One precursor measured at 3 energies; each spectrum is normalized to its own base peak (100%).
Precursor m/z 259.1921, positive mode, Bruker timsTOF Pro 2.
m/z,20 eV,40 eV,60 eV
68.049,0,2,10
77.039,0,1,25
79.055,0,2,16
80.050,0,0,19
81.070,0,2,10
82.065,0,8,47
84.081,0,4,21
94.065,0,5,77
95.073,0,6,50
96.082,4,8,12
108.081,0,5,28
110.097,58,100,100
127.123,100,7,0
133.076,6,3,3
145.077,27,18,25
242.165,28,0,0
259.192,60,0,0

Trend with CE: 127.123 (C7H15N2+) dominant early, 110.097 (C7H12N+) dominant late.
{"adduct": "[M+H]+", "fragments": "242.165 C15H20N3+, 145.077 C9H9N2+, 127.123 C7H15N2+, 110.097 C7H12N+, 108.081 C7H10N+, 96.082 C6H10N+, 95.073 C6H9N+, 94.065 C6H8N+", "formula": "C15H22N4", "smiles": "Cn1c(CN2CCC(CN)CC2)nc2ccccc21"}
